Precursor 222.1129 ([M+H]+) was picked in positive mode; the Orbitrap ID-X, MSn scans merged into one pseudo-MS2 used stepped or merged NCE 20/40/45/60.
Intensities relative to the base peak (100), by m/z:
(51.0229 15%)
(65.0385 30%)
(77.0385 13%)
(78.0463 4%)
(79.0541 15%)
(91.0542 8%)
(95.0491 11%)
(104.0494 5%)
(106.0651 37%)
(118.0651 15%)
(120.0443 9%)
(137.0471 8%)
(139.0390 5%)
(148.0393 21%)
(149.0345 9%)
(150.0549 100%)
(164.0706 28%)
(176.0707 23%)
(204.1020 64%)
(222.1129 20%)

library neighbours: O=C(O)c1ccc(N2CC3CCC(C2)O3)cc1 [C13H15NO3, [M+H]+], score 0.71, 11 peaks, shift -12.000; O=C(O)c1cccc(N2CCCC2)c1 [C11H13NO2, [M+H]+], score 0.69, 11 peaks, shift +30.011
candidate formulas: C12H15NO3 (+1.9 ppm), C10H17F2NS (+2.9 ppm), C9H16FNO4 (-3.2 ppm)
formula: C12H15NO3
fragments: 204.1020 C12H14NO2+, 150.0549 C8H8NO2+, 106.0651 C7H8N+
smiles: OC(=O)c1ccc(N2CCC(O)CC2)cc1
